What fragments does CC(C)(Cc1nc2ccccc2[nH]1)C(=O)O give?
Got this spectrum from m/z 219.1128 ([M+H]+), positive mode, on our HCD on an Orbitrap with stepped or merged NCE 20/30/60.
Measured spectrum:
|| Ion m/z || Intensity || Ion ||
|| 55.0540 || 6 || C4H7+ ||
|| 92.0492 || 10 ||  ||
|| 119.0601 || 11 || C7H7N2+ ||
|| 131.0601 || 14 || C8H7N2+ ||
|| 132.0679 || 33 || C8H8N2+ ||
|| 133.0757 || 7 || C8H9N2+ ||
|| 157.0758 || 8 || C10H9N2+ ||
|| 158.0836 || 42 || C10H10N2+ ||
|| 173.1073 || 91 || C11H13N2+ ||
|| 201.1021 || 76 || C12H13N2O+ ||
|| 219.1127 || 100 || C12H15N2O2+ ||
